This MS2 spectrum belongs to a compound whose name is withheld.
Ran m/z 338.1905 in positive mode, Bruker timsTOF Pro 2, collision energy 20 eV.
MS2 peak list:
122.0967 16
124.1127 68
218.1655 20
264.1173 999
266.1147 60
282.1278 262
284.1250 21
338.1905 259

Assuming [M+H]+, subtracting the adduct gives 338.1905 - 1.0073 = 337.1832 Da for the neutral.
formula_candidates=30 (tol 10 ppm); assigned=C17H27N3O2S; error=+2.4 ppm; rdbe=6
With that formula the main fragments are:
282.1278 C13H20N3O2S+, loss of butene (C4H8)
264.1173 C13H18N3OS+, loss of C4H10O
124.1127 C8H14N+, loss of C9H14N2O2S
Fragment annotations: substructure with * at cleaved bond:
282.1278 *S(=O)(=O)c1ccc(NC2CCN(CC=C)CC2)cn1
124.1127 *C1CCN(CC=C)CC1
Answer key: 6-(2-methylpropane-2-sulfonyl)-N-[1-(prop-2-en-1-yl)piperidin-4-yl]pyridin-3-amine (C17H27N3O2S); SMILES C=CCN1CCC(Nc2ccc(S(=O)(=O)C(C)(C)C)nc2)CC1
